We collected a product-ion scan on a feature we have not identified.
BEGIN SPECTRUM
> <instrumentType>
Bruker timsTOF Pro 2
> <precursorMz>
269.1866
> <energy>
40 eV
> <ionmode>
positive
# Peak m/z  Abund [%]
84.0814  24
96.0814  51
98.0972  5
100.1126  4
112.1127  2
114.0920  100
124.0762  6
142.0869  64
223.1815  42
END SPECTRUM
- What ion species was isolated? [M+H]+
- Neutral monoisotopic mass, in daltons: 268.1787
- Precursor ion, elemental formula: C14H25N2O3+
- Assign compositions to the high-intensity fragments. 223.1815 C13H23N2O+, 142.0869 C7H12NO2+, 124.0762 C7H10NO+, 114.0920 C6H12NO+, 100.1126 C6H14N+, 98.0972 C6H12N+, 96.0814 C6H10N+, 84.0814 C5H10N+
- Peak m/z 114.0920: C6H12NO+
- List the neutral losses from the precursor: CH2O2 (formic acid (or H2O + CO)) to 223.1815
- Structurally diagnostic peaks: 84.0814 = tetrahydropyridinium (piperidine type)
- State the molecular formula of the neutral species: C14H24N2O3
- Anyone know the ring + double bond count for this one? 4
- Substructures: carboxylic acid; amide; tertiary amine; piperidine; pyrrolidine
- Proposed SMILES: CC1CCN(C(=O)CN2CCCC2(C)C(=O)O)CC1
